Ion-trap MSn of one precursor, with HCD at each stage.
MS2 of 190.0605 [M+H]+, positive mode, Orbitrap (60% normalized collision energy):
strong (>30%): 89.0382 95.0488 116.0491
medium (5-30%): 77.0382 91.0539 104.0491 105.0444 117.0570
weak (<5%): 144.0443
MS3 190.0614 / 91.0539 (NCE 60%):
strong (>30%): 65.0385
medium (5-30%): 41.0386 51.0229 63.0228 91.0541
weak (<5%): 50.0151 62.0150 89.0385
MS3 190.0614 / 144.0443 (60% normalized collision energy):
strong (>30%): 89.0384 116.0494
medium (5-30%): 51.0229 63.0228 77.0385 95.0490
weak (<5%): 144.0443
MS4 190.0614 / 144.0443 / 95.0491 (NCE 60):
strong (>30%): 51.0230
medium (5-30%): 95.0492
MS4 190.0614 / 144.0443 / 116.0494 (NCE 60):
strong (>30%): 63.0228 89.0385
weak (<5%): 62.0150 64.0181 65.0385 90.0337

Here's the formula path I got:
C9H8N3O2+, minus H2N2O gives C9H6NO+, minus CO gives C8H6N+
- Molecular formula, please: C9H7N3O2
- Putative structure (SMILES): O=C(O)c1cn(-c2ccccc2)nn1
